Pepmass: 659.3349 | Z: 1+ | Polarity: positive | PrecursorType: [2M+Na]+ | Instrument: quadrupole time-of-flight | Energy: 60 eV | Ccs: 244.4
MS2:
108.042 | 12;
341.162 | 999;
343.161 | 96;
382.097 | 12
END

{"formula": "C13H26N4O3S", "smiles": "O=C(N1CCCCCC1)N1CCN(S(=O)(=O)N(C)C)CC1"}
